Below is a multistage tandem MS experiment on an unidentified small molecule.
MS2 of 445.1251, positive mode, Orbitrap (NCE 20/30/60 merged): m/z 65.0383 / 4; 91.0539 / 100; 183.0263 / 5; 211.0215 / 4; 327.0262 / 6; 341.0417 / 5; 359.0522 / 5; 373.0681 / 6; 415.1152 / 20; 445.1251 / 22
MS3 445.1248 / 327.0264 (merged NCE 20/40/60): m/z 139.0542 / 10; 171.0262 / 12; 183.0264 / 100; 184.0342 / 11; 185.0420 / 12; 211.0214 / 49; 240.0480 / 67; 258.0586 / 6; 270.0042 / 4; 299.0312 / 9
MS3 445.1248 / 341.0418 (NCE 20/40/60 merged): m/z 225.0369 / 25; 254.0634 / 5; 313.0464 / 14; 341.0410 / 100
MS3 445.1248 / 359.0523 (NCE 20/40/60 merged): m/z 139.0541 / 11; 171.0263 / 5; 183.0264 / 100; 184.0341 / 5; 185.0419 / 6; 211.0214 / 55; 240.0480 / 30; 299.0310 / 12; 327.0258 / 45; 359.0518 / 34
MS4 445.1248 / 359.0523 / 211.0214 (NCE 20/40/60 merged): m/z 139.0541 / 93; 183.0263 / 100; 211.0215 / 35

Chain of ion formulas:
C22H25N2O4S2+, minus C6H14O2 gives C16H11N2O2S2+
C22H25N2O4S2+, minus C5H12O2 gives C17H13N2O2S2+
C22H25N2O4S2+, minus C5H10O gives C17H15N2O3S2+
adduct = [M+H]+
formula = C22H24N2O4S2
smiles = CCC1(C)Cc2c(sc3nc(SCC(=O)OC)n(Cc4ccccc4)c(=O)c23)CO1
